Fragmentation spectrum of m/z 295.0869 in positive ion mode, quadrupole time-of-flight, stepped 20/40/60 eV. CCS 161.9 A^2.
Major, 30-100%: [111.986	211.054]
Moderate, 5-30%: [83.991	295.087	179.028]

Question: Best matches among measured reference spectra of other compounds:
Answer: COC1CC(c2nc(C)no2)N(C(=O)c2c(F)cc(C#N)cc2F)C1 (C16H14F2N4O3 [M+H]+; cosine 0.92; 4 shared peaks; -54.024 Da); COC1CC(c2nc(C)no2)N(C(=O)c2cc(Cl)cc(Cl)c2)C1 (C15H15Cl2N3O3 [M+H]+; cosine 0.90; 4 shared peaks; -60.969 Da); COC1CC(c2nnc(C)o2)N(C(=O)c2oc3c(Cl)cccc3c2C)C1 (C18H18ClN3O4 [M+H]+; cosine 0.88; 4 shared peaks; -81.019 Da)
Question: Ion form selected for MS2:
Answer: [M+H]+
Question: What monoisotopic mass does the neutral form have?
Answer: 294.0787
Question: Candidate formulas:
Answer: C12H11F5N2O (+1.6 ppm), C12H14N4O3S (+3.3 ppm), C12H17ClF2N2S (+9.2 ppm); 50 CHNOPSFCl formulas within 10 ppm
Question: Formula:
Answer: C12H14N4O3S
Question: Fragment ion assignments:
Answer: 211.054 C9H11N2O2S+, 179.028 C8H7N2OS+, 111.986 C4H2NOS+, 83.991 C3H2NS+
Question: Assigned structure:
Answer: COC1CC(c2nc(C)no2)N(C(=O)c2cscn2)C1
